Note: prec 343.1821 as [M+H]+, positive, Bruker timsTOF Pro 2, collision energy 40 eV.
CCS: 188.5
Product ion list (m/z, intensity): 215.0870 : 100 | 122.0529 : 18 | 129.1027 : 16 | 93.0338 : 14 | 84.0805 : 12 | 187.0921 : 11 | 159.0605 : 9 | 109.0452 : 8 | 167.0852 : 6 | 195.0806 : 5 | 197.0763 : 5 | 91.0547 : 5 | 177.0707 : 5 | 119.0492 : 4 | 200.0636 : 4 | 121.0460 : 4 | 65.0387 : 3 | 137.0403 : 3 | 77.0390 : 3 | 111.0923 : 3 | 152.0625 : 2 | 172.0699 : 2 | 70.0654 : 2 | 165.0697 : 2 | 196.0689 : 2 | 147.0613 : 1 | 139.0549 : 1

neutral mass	342.1744
precursor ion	C20H24FN2O2+
fragments	215.0870 C14H12FO+, 129.1027 C6H13N2O+, 122.0529 C8H7F+
diagnostic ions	109.0452 = fluorobenzyl; 91.0547 = benzyl/tropylium; 84.0805 = tetrahydropyridinium (piperidine type)
formula	C20H23FN2O2
rdbe	10
groups	lactam; secondary amine; benzene ring; aryl fluoride
smiles	CC(NC1CCCN(C)C1=O)c1ccc(Oc2ccccc2)c(F)c1
